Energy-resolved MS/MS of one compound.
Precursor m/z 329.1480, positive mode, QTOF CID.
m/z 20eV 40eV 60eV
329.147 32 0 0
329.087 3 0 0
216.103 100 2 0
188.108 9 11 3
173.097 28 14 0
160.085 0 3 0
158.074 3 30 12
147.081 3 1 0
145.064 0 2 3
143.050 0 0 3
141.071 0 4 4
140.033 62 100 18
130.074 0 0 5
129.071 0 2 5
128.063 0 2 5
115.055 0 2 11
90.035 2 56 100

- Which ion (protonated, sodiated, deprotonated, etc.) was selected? [M+H]+
- Which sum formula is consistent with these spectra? C16H19F3N2O2
- SMILES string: COc1ccc2c(c1)C1(CC1)CN(C(=O)N(C)CC(F)(F)F)C2
